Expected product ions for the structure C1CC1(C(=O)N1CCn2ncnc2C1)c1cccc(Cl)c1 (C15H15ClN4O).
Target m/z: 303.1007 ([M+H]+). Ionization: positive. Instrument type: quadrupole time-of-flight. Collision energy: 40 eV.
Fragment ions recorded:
83.025/3 96.056/5 [C4H6N3+] 97.064/3 108.057/7 110.035/8 115.055/71 [C9H7+] 116.063/75 [C9H8+] 123.068/14 125.016/29 [C7H6Cl+] 130.079/4 137.016/3 [C8H6Cl+] 149.016/7 [C9H6Cl+] 151.032/100 [C9H8Cl+] 151.062/11 [C6H7N4O+] 153.047/3 [C9H10Cl+] 163.032/5 [C10H8Cl+] 206.073/6 [C12H13ClN+] 234.068/3 [C13H13ClNO+] 275.106/10 [C14H16ClN4+] 303.101/7 [C15H16ClN4O+]
